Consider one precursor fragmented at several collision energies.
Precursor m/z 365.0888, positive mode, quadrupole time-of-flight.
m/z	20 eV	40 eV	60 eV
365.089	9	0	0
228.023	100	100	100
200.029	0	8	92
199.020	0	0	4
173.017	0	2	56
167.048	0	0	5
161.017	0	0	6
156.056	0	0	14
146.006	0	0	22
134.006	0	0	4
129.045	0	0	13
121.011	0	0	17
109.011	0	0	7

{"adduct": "[M+H]+", "formula": "C16H14F2N4O2S", "smiles": "O=C(c1cnn2c(-c3cccs3)ccnc12)N1CCOC(C(F)F)C1"}
